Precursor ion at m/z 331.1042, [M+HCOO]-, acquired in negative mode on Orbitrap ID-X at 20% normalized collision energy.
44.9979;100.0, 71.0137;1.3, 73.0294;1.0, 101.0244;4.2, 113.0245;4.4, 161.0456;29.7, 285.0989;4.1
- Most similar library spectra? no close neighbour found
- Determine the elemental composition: C13H18O7
- Which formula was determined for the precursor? C14H19O9-
- Peak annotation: 285.0989 C13H17O7-, 161.0456 C6H9O5-, 113.0245 C5H5O3-, 101.0244 C4H5O3-, 44.9979 CHO2-
- Assign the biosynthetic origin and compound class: Shikimates and Phenylpropanoids; Phenylpropanoids (C6-C3); Cinnamic acids and derivatives
- Canonical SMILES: COc1ccc(OC2OC(CO)C(O)C(O)C2O)cc1
- Name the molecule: Methylarbutin
- Reported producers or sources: Arctostaphylos uva-ursi
